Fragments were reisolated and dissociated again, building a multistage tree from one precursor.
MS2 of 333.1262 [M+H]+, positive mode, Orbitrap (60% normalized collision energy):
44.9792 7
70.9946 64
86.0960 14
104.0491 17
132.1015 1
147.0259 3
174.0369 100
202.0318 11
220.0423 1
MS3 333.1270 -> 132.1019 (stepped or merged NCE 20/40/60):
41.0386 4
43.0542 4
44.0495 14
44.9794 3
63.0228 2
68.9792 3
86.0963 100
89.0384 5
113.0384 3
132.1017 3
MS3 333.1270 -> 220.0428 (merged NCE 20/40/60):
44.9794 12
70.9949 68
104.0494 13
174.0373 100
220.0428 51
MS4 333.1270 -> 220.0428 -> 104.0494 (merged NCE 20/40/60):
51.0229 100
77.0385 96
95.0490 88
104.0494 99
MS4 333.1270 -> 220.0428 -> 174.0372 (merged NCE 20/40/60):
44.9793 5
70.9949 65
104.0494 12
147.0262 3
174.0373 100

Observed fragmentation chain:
C17H21N2O3S+ -(C11H7NOS)-> C6H14NO2+
C17H21N2O3S+ -(C6H11NO)-> C11H10NO2S+ -(C4H4O2S)-> C7H6N+
C17H21N2O3S+ -(C6H11NO)-> C11H10NO2S+ -(CH2O2)-> C10H8NS+
formula	C17H20N2O3S
smiles	c1ccccc1-c1nc(CC(=O)NC(CC(C)C)C(=O)O)cs1
